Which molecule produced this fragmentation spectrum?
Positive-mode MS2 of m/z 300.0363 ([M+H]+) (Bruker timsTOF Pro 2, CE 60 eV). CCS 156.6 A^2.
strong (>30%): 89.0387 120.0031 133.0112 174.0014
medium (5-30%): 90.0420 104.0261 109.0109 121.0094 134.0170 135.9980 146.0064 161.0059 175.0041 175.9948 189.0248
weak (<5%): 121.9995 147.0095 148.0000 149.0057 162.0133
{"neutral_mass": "299.0286", "precursor_ion": "C12H14NO4S2+", "fragments": "162.0133 C9H6OS+; 161.0059 C9H5OS+; 149.0057 C8H5OS+; 133.0112 C8H5S+", "formula": "C12H13NO4S2", "rdbe": "7", "groups": "ester, methoxy, sulfonamide, benzene ring, thiophene", "smiles": "COC(=O)c1sc2ccccc2c1S(=O)(=O)N(C)C", "name": "methyl 3-(dimethylsulfamoyl)-1-benzothiophene-2-carboxylate"}
